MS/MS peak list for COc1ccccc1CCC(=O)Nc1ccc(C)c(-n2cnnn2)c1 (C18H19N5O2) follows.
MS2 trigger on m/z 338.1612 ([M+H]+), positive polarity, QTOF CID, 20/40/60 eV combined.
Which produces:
mass_to_charge: [77.0383, 91.0549, 93.0703, 105.0703, 121.0654, 133.0645, 135.0809, 148.0876]
intensity: [5, 79, 7, 11, 85, 44, 18, 100]
